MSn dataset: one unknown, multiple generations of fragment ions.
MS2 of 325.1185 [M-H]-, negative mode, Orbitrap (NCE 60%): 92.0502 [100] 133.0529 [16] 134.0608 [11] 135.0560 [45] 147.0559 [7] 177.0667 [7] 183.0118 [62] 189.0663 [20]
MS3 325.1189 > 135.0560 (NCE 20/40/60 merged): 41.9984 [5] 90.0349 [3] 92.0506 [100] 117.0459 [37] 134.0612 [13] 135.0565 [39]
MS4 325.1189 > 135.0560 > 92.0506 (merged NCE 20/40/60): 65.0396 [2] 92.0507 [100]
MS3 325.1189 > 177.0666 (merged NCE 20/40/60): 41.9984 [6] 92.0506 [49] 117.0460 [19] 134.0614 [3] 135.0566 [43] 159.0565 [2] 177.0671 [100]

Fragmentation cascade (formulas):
C18H17N2O4- -(C11H10O3)-> C7H7N2O- -(CHNO)-> C6H6N-
C18H17N2O4- -(C9H8O2)-> C9H9N2O2-
Formula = C18H18N2O4
Smiles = c1cc(C(=O)NCCc2ccc(C(=O)O)cc2)ccc1NC(C)=O
